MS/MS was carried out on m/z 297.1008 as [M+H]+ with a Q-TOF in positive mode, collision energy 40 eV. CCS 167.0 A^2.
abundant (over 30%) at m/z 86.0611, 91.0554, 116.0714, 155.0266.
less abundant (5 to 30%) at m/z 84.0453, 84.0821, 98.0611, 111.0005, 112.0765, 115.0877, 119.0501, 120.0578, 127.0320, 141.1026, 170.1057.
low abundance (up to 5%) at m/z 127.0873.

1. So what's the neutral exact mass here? 296.0928
2. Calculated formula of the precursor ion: C14H18ClN2O3+
3. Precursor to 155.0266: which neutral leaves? C6H10N2O2
4. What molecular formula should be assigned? C14H17ClN2O3
5. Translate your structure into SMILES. CC(Oc1ccccc1Cl)C(=O)N1CC(C(=O)NC)C1
